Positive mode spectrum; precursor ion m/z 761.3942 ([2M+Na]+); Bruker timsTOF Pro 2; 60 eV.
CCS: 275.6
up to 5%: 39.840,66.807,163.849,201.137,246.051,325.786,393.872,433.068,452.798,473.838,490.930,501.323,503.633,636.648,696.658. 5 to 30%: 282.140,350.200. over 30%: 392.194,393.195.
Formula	C19H26F3N3O
Groups	amide; pyridine; trifluoromethyl
Smiles	CC(C1CC1)N(CC(F)(F)F)C(=O)c1ccc(N2CCCCCC2)nc1
